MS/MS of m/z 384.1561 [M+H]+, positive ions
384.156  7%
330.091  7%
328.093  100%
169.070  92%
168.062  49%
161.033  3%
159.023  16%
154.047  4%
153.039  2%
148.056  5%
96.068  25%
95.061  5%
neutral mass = 383.1479
candidate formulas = C14H27Cl2N5O3 (-0.7 ppm), C18H23F2N3O2S (+2.4 ppm), C20H24ClF2NO2 (+6.4 ppm), C17H25N3O5S (-7.0 ppm), C10H25N9O3S2 (-8.8 ppm); 100 CHNOPSFCl formulas within 10 ppm
formula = C18H23F2N3O2S
precursor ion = C18H24F2N3O2S+
fragments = 328.093 C14H16F2N3O2S+, 168.062 C9H8F2N+, 96.068 C5H8N2+
rdbe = 8
smiles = Cc1nn(C(C)(C)C)c(C)c1S(=O)(=O)N1CCCc2ccc(F)c(F)c21
instrument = Bruker timsTOF Pro 2
collision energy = 20/40/60 eV combined
ccs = 181.6
